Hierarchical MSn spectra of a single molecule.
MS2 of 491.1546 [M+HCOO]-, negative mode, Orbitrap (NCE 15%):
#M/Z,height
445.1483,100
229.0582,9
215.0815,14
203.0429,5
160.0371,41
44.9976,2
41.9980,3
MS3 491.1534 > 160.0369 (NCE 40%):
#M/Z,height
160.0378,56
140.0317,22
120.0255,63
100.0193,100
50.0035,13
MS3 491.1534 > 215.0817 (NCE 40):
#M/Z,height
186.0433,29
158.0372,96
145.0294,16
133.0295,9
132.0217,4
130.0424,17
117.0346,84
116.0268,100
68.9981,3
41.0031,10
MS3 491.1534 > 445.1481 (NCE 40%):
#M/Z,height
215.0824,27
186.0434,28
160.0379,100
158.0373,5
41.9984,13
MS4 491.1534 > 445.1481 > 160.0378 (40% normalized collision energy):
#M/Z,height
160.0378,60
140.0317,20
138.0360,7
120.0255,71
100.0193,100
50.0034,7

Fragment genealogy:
C23H22F3N4O5- -(C11H11F3N2O3)-> C12H11N2O2-
C23H22F3N4O5- -(CH2O2)-> C22H20F3N4O3- -(C15H15N3O3)-> C7H5F3N-
Q: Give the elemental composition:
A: C22H21F3N4O3
Q: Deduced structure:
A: c1cc(-c2ccc(=O)n(CCNC(=O)Nc3ccc(C(F)(F)F)cc3)n2)ccc1OCC
